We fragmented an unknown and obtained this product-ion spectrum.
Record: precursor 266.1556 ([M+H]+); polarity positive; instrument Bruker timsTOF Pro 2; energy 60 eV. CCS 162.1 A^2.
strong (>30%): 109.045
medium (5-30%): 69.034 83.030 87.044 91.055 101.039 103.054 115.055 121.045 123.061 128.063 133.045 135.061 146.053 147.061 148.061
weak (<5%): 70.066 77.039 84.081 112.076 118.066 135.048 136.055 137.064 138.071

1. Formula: C15H20FNO2
2. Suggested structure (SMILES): c1cc(C2CC(C)N(CCCC(=O)O)C2)ccc1F
